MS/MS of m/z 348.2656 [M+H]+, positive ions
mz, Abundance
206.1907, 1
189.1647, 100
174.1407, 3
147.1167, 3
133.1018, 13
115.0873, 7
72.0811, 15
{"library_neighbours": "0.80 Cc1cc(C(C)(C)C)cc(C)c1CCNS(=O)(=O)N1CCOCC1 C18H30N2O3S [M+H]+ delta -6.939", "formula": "C20H33N3O2", "smiles": "C(N)(=O)NC(C(=O)NCCc1c(C)cc(C(C)(C)C)cc1C)C(C)C", "instrument": "Bruker timsTOF Pro 2", "collision_energy": "40 eV", "ccs": "191.3"}
